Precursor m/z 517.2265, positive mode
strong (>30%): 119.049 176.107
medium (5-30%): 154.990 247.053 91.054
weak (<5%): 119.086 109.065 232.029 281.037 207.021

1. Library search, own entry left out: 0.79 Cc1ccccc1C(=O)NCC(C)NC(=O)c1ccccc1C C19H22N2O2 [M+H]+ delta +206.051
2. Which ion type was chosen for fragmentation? [M+H]+
3. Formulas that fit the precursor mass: C13H29F5N10O6 (+0.1 ppm), C27H26F2N8O (-1.0 ppm), C31H33ClN2O3 (+2.4 ppm), C27H37N2O4PS (-3.8 ppm), C20H39F2N4O3PS2 (+4.5 ppm); 169 CHNOPSFCl formulas within 5 ppm
4. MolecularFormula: C31H33ClN2O3
5. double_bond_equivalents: 16
6. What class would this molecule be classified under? Homoisoflavones
7. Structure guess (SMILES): Cc1ccc(C(=O)N(CCCN)C(c2oc3cc(Cl)ccc3c(=O)c2Cc2ccccc2)C(C)C)cc1
8. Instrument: Orbitrap ID-X
9. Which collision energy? 60% (normalized)
